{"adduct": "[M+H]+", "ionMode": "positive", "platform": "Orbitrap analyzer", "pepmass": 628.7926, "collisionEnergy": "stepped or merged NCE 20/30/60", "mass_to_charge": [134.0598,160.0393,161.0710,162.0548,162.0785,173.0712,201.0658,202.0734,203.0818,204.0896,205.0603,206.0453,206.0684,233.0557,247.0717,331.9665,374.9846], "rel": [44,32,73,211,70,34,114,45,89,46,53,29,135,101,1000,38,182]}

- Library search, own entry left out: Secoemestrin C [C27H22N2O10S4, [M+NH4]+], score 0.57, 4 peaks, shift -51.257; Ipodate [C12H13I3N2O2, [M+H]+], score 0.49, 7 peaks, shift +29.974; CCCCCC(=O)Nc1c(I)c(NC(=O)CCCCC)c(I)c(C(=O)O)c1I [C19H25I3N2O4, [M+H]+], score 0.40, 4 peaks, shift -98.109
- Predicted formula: C12H11I3N2O4
- Assign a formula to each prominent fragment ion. 374.9846 C12H12IN2O4+
- Resolved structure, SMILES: CC(=O)Nc1c(I)c(C(=O)O)c(I)c(N(C)C(C)=O)c1I
- Proposed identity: Metrizoic acid
